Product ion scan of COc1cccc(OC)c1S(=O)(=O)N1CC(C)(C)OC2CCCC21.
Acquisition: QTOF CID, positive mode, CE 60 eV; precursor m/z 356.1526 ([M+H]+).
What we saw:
strong (>30%): 77.039 92.027 96.081 107.014 110.098
medium (5-30%): 67.056 82.066 84.082 91.055 94.042 94.066 98.061 100.076 107.049 108.082 110.037 112.076 113.006 122.037 126.093
